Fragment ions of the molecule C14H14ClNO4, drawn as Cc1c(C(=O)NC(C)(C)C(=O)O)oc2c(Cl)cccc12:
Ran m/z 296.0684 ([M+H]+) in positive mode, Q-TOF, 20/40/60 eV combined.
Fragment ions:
75.023:2 101.039:11[C8H5+] 102.047:12[C8H6+] 137.016:16[C8H6Cl+] 149.016:2[C9H6Cl+] 165.011:4[C9H6ClO+] 193.006:100[C10H6ClO2+] 250.063:32[C13H13ClNO2+]
